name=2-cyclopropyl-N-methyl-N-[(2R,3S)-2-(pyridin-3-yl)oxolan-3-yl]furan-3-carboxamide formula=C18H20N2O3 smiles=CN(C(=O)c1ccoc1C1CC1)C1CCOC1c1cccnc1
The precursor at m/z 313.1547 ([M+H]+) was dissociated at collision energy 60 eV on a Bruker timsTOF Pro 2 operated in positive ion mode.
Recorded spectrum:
77.039:100[C6H5+] 79.042:39[C5H5N+] 79.054:50[C6H7+] 80.049:61[C5H6N+] 91.054:15[C7H7+] 103.055:32[C8H7+] 107.050:47[C7H7O+] 121.065:19[C8H9O+] 130.066:37[C9H8N+] 131.050:53[C9H7O+] 133.053:15[C8H7NO+] 148.076:78[C9H10NO+]
Collision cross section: 177.7
